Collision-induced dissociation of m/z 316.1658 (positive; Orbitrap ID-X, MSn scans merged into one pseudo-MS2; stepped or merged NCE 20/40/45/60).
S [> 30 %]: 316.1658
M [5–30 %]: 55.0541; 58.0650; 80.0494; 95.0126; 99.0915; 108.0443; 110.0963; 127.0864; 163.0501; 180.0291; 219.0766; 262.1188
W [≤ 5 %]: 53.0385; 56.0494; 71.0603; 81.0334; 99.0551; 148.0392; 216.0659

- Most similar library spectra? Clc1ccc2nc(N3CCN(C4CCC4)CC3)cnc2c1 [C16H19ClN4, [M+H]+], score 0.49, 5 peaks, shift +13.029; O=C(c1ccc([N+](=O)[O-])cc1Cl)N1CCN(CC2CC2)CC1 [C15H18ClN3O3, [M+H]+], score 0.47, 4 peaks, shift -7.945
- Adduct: [M+H]+
- Which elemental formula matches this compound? C17H21N3O3
- Assigned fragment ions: 219.0766 C11H11N2O3+; 163.0501 C8H7N2O2+; 127.0864 C6H11N2O+; 80.0494 C5H6N+; 55.0541 C4H7+
- Contained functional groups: amide, tertiary amine, furan
- Proposed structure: O=C(c1cc(-c2ccco2)on1)N1CCCN(C2CCC2)CC1
